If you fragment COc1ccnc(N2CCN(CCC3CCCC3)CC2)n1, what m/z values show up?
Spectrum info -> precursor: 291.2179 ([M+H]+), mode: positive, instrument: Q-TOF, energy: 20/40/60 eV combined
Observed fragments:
                 MZ  Relative intensity                 ion
-----------------------------------------------------------
            83.0610                 2.9             C4H7N2+
            95.0611                 5.0             C5H7N2+
            96.0448                 2.8
           109.0403                 6.4            C5H5N2O+
           124.0875                 3.6            C6H10N3+
           140.1442                 7.4             C9H18N+
           152.0829               100.0           C7H10N3O+
           178.0986                14.6           C9H12N3O+
           180.1143                 5.8           C9H14N3O+
           291.2188                89.8          C16H27N4O+
CCS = 177.3
